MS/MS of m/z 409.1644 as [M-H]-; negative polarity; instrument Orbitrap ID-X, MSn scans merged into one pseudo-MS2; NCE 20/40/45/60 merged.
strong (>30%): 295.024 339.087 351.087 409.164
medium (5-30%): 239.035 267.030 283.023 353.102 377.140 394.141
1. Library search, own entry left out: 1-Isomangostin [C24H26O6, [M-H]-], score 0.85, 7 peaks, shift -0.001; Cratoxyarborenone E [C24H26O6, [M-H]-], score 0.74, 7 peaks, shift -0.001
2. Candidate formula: C24H26O6
3. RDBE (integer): 12
4. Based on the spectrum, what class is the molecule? Organoheterocyclic compounds > Benzopyrans
5. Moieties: phenol, methoxy, benzene ring, prenyl
6. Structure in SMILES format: COc1c(O)cc2oc3cc4c(c(O)c3c(=O)c2c1CC=C(C)C)CCC(C)(C)O4
7. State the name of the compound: 3-isomangostin
